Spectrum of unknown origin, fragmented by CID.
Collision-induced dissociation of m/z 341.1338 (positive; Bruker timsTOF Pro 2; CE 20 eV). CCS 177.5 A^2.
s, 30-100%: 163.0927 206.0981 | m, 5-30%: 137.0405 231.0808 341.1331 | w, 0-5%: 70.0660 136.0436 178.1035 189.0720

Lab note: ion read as [M+H]+, so M = 341.1338 - 1.0073 = 340.1265 Da.
With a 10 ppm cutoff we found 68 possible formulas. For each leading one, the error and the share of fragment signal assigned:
C16H19ClF2N4 -0.3 ppm, 100%
C11H16F4N6O2 -1.7 ppm, 100%
C14H15F3N6O +1.7 ppm, 100%
C16H21FN2O3S +2.4 ppm, 100%
C17H14F2N6 +5.1 ppm, 100%
Coverage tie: C16H21FN2O3S and C17H14F2N6. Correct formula C16H21FN2O3S, mass error +2.4 ppm, RDBE 7.
Taking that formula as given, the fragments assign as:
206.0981 C12H13FNO+, loss of C4H9NO2S
163.0927 C11H12F+, loss of C5H10N2O3S
70.0660 C4H8N+, loss of C12H14FNO3S; pyrrolinium (proline/pyrrolidine immonium)
Taken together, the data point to Cc1cc(F)ccc1C1CCCN1C(=O)NC1CCS(=O)(=O)C1 (C16H21FN2O3S).
